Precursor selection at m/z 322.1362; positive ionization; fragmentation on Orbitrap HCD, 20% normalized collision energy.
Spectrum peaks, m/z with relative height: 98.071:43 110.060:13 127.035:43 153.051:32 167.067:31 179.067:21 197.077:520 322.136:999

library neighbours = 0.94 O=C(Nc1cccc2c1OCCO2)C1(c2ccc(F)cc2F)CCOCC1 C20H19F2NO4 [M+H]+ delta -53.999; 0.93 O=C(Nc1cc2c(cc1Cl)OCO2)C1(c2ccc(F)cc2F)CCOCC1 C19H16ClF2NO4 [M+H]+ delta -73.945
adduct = [M+H]+
formula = C16H17F2N3O2
smiles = Cn1cc(NC(=O)C2(c3ccc(F)cc3F)CCOCC2)cn1
